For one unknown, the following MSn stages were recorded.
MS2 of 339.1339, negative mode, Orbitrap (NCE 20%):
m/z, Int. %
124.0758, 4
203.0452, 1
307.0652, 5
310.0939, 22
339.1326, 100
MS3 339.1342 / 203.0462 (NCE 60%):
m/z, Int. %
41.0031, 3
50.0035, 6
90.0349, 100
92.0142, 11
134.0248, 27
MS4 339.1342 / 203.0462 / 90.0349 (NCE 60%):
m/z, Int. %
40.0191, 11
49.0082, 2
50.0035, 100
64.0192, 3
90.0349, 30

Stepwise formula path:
C19H19N2O4-, minus C9H12O gives C10H7N2O3-
{"adduct": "[M-H]-", "formula": "C19H20N2O4", "smiles": "c1ccc(OC)cc1Oc1c(-c2ccc(OCC)cc2O)n[nH]c1C"}
